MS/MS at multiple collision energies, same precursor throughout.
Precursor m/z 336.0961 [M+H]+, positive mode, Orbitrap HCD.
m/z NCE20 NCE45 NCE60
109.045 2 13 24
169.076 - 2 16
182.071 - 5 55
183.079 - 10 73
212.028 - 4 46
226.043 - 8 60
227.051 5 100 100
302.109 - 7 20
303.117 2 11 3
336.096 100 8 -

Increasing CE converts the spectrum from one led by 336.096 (C19H15FN3S+) to one led by 227.051 (C12H9N3S+).
fragments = 227.051 C12H9N3S+, 226.043 C12H8N3S+, 212.028 C11H6N3S+, 182.071 C11H8N3+, 169.076 C11H9N2+, 109.045 C7H6F+
formula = C19H14FN3S
smiles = Cc1cc(-c2cccnc2)c(C#N)c(SCc2cccc(F)c2)n1
